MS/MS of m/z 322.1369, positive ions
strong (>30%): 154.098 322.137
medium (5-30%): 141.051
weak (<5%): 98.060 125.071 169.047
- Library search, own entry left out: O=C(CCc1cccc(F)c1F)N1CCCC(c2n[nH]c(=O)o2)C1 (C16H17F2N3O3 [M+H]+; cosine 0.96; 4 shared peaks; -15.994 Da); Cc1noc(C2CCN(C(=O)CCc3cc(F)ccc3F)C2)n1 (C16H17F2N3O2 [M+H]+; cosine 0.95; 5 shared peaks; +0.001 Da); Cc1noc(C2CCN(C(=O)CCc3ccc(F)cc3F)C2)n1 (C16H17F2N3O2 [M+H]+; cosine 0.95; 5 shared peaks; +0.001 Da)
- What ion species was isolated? [M+H]+
- Formula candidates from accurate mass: C18H21ClFNO (+0.2 ppm), C11H15N9O3 (-0.5 ppm), C16H17F2N3O2 (+2.3 ppm), C15H22ClF2NO2 (-3.4 ppm); 42 CHNOPSFCl formulas within 10 ppm
- Predicted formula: C16H17F2N3O2
- Output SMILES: Cc1noc(C2CCN(C(=O)CCc3cccc(F)c3F)C2)n1
- Instrument: Bruker timsTOF Pro 2
- Which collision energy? 20 eV
- Collision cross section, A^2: 168.9
